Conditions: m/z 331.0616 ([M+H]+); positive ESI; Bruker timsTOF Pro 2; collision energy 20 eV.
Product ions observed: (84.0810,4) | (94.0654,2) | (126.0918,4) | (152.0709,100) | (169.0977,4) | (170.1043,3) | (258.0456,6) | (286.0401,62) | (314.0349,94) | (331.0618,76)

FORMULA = C14H16Cl2N2O3
SMILES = Clc1cc(Cl)ccc1OCC(=O)N1CCCC(C(N)=O)C1
